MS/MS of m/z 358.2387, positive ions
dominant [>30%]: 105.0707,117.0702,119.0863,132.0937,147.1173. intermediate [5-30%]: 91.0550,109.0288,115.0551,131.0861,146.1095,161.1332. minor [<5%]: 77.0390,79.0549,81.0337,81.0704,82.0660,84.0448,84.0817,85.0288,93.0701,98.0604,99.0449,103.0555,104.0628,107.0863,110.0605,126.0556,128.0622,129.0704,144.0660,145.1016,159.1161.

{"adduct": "[M+H]+", "formula": "C22H31NO3", "precursor_ion": "C22H32NO3+", "diagnostic_ions": "91.0550 = benzyl/tropylium", "smiles": "CC(C)(C)c1ccc(CC2(C)CCCN2C(=O)CC2COC(=O)C2)cc1", "instrument": "Bruker timsTOF Pro 2", "collision_energy": "60 eV", "ccs": "187.7"}
